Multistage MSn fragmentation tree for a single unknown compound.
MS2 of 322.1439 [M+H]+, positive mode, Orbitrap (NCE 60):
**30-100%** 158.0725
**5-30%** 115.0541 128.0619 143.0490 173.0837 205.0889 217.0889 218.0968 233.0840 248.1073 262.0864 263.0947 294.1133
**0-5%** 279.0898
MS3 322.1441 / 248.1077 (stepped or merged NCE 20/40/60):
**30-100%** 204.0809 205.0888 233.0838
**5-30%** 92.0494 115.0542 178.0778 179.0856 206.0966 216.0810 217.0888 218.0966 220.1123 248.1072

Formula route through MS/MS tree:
C20H20NO3+, minus C3H6O2 gives C17H14NO+
- what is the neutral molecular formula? C20H19NO3
- Top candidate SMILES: CCOC(=O)c1cccc(Nc2cc(OC)cc3ccccc23)c1
- Known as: CDC25B-IN-1
